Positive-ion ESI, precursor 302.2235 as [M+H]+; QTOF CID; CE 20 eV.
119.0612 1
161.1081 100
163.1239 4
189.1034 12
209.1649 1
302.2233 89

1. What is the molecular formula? C18H27N3O
2. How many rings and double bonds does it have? 7
3. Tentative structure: c1ccc(CN(CC(=O)N2CCCCC2CC)C2CC2)nc1
